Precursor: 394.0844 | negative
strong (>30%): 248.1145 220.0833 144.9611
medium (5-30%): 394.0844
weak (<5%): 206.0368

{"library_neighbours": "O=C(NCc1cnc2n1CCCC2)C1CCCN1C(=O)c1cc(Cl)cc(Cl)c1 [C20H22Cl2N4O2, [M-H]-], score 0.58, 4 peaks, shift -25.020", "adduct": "[M-H]-", "neutral_mass": "395.0916", "candidate_formulas": "C17H19Cl2N5O2 (+0.2 ppm), C11H25NO10S2 (-0.8 ppm), C26H12F3N (-1.3 ppm), C10H20F2N3O9P (+2.9 ppm); 89 CHNOPSFCl formulas within 5 ppm", "formula": "C17H19Cl2N5O2", "precursor_ion": "C17H18Cl2N5O2-", "fragments": "248.1145 C11H14N5O2-; 220.0833 C9H10N5O2-; 144.9611 C6H3Cl2-", "smiles": "Cc1nnc(CNC(=O)C2CCCN2C(=O)c2cc(Cl)ccc2Cl)n1C", "instrument": "Orbitrap ID-X", "collision_energy": "NCE 20"}
